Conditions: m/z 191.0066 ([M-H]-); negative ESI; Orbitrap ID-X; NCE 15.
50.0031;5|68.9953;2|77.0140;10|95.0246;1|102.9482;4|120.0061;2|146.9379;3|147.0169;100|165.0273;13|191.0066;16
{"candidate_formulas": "C11H6ClF (-1.7 ppm), C9H2F2N2O (+1.9 ppm), C6H3F3N2O2 (-4.1 ppm)", "formula": "C6H3F3N2O2", "smiles": "O=C(O)c1nccc(C(F)(F)F)n1"}
